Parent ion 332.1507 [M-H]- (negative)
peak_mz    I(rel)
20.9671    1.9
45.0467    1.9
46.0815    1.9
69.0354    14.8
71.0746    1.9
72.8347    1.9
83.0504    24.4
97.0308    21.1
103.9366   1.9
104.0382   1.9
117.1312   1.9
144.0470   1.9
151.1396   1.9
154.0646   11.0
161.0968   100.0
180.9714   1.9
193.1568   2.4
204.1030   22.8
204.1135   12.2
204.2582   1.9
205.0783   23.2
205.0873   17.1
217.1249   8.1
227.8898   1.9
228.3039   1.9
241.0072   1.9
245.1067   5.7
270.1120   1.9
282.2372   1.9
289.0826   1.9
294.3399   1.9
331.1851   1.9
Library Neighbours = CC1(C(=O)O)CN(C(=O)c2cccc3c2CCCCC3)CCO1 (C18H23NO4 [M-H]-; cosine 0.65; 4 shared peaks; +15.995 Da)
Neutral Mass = 333.1576
Formula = C18H23NO5
Precursor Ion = C18H22NO5-
Rdbe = 8
Smiles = O=C(O)CC1(NC(=O)c2ccc(C3CCOCC3)cc2)CCOC1
Instrument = Bruker timsTOF Pro 2
Collision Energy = 60 eV
Ccs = 191.5
